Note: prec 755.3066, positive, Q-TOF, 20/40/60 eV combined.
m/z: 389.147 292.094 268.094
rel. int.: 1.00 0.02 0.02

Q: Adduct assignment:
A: [2M+Na]+
Q: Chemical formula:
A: C21H22N2O4
Q: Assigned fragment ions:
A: 389.147 C21H22N2NaO4+
Q: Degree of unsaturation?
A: 12
Q: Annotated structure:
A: O=C(CC(NC(=O)c1ccccc1)c1ccccc1)NCC1(C(=O)O)CC1
Q: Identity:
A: 1-{[3-phenyl-3-(phenylformamido)propanamido]methyl}cyclopropane-1-carboxylic acid
